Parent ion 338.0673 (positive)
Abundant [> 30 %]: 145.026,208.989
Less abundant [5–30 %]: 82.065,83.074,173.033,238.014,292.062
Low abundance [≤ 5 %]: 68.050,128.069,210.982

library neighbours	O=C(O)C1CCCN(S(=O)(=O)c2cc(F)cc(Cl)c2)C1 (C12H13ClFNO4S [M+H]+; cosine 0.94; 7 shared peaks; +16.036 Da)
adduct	[M+H]+
candidate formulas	C11H9ClFN9O (-0.7 ppm), C13H14F3NO4S (+1.4 ppm), C12H13F2NO8 (-2.7 ppm), C9H21Cl2N3O4S (-8.8 ppm); 92 CHNOPSFCl formulas within 10 ppm
formula	C13H14F3NO4S
fragments	208.989 C7H4F3O2S+; 145.026 C7H4F3+; 82.065 C5H8N+
groups	carboxylic acid; sulfonamide; benzene ring; piperidine; trifluoromethyl
smiles	O=C(O)C1CCN(S(=O)(=O)c2cccc(C(F)(F)F)c2)CC1
instrument	Bruker timsTOF Pro 2
collision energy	40 eV
ccs	166.3
